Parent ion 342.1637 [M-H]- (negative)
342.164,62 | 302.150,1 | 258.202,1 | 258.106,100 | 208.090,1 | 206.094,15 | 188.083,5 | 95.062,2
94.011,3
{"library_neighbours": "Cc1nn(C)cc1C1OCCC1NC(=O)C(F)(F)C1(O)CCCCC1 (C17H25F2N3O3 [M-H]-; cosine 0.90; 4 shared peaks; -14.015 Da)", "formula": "C16H23F2N3O3", "fragments": "258.106 C11H14F2N3O2-; 206.094 C10H12N3O2-; 188.083 C10H10N3O-", "groups": "amide; alcohol; pyrazole", "smiles": "Cc1nn(C)cc1C1OCCC1NC(=O)C(F)(F)C1(O)CCCC1", "instrument": "Bruker timsTOF Pro 2", "collision_energy": "20/40/60 eV combined", "ccs": "181.0"}
